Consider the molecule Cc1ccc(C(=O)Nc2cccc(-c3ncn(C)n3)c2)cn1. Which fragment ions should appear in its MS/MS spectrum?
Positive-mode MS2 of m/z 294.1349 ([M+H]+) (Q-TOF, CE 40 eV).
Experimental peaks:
<MZ>65.039 92.050 94.066 120.045 158.072 175.098 201.078 276.123 294.134</MZ>
<y>38 959 76 1000 74 76 63 30 95</y>
<ann>"" "C6H6N+" "C6H8N+" "C7H6NO+" "C9H8N3+" "C9H11N4+" "C10H9N4O+" "C16H14N5+" "C16H16N5O+"</ann>
CCS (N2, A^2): 172.6
